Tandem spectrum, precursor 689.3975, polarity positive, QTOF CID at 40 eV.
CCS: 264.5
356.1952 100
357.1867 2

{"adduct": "[2M+Na]+", "formula": "C18H27N3O3"}
